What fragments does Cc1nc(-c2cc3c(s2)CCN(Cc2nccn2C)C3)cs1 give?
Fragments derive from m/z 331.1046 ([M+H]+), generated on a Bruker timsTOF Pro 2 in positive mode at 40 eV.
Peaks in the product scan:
**+++ (> 30 %)** 95.061 249.052
**++ (5–30 %)** 187.046 208.026 220.026 222.041 235.036 302.078
**+ (≤ 5 %)** 97.078 124.088 135.027 178.999 207.018 215.064 236.044
CCS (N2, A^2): 185.7
